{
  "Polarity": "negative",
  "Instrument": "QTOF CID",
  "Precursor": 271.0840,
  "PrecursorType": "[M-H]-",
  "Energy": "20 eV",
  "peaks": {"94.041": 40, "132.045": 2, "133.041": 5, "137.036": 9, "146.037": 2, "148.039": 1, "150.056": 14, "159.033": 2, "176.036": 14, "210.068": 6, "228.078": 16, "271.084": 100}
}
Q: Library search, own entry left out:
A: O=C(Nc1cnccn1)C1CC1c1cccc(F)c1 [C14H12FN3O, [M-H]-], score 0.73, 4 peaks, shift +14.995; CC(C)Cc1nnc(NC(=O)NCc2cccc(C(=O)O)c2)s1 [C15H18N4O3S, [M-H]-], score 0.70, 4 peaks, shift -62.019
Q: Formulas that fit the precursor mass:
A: C12H20Cl2F2 (+1.0 ppm), C13H12N4O3 (+1.2 ppm), C13H20O2S2 (+3.0 ppm), C12H16O7 (+6.2 ppm); 29 CHNOPSFCl formulas within 10 ppm
Q: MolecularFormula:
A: C13H12N4O3
Q: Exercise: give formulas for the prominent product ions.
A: 176.036 C9H6NO3-, 150.056 C8H8NO2-, 94.041 C4H4N3-
Q: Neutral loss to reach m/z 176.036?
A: C4H5N3
Q: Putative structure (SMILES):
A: O=C(CCc1cccc([N+](=O)[O-])c1)Nc1cnccn1
